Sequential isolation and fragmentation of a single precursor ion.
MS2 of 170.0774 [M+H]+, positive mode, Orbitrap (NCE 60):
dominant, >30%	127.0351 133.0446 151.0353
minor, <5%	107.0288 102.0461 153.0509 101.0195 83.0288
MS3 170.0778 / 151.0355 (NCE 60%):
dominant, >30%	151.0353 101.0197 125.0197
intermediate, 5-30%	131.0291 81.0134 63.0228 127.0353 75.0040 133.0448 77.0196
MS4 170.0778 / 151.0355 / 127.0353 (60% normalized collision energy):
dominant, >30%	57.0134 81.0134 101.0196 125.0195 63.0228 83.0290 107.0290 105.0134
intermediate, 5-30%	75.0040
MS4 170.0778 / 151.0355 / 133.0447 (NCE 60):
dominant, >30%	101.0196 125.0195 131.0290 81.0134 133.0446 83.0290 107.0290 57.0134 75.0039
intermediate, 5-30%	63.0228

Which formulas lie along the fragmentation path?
C9H10F2N+, minus H5N gives C9H5F2+, minus C2 gives C7H5F2+
Question: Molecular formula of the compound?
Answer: C9H9F2N
Question: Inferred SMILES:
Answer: NC1CC1c1ccc(F)c(F)c1
